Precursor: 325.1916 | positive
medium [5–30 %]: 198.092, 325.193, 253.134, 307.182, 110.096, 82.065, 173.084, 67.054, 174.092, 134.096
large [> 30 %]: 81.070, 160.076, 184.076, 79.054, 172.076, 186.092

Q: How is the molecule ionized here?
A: [M+H]+
Q: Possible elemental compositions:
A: C15H27F3N2S (-1.2 ppm), C11H26FN6O2P (+1.3 ppm), C20H24N2O2 (+1.7 ppm), C10H22F2N8O2 (+2.9 ppm); 14 CHNOPSFCl formulas within 5 ppm
Q: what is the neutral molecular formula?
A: C20H24N2O2
Q: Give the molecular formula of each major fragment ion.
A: 184.076 C12H10NO+; 160.076 C10H10NO+; 81.070 C6H9+
Q: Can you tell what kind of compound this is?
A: Alkaloids and derivatives / Cinchona alkaloids
Q: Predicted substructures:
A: alcohol; methoxy; tertiary amine; benzene ring; pyridine; piperidine
Q: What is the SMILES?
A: C=CC1CN2CCC1CC2C(O)c1ccnc2ccc(OC)cc12
Q: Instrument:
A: Orbitrap ID-X
Q: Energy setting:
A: NCE 45%
